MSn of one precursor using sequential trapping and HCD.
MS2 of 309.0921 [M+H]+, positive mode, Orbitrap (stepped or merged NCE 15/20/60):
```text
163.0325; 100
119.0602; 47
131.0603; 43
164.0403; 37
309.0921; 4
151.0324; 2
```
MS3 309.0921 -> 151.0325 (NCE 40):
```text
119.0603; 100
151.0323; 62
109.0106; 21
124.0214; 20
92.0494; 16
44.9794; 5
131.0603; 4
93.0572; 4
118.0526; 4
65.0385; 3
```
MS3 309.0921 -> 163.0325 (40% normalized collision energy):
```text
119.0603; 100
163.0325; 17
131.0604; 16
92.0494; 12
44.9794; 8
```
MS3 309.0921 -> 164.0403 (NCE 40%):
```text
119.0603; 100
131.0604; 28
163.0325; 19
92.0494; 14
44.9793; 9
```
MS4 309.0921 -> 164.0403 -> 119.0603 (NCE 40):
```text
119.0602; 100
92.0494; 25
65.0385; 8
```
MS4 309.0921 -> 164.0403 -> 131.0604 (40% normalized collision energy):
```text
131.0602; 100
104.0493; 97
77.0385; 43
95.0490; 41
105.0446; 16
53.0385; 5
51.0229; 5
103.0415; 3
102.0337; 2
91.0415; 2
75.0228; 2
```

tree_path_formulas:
C15H13N6S+ -(C7H6N4)-> C8H7N2S+
C15H13N6S+ -(C7H5N4)-> C8H8N2S+ -(CHS)-> C7H7N2+
C15H13N6S+ -(C7H5N4)-> C8H8N2S+ -(HS)-> C8H7N2+
Q: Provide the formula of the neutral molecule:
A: C15H12N6S
Q: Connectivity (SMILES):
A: c1ccc(-n2nnnc2SCc2nc3ccccc3[nH]2)cc1
